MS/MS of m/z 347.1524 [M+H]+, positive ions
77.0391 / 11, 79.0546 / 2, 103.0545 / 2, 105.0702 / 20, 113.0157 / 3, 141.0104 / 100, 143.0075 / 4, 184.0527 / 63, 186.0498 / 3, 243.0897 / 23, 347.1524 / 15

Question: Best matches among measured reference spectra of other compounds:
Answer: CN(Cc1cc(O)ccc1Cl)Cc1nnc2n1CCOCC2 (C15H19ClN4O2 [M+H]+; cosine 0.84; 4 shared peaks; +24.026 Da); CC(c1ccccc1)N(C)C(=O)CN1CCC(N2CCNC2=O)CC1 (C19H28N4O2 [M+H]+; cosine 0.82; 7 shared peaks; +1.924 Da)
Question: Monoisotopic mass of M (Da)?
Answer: 346.1448
Question: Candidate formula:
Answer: C19H23ClN2O2
Question: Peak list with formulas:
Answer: 243.0897 C11H16ClN2O2+; 184.0527 C9H11ClNO+; 141.0104 C7H6ClO+; 113.0157 C6H6Cl+; 105.0702 C8H9+; 77.0391 C6H5+
Question: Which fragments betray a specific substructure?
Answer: 77.0391 = phenyl
Question: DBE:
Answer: 9
Question: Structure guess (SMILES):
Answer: CC(c1ccccc1)N(C)C(=O)CN(C)Cc1cc(O)ccc1Cl
Question: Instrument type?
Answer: Bruker timsTOF Pro 2
Question: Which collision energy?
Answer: stepped 20/40/60 eV
Question: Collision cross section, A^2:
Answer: 181.1
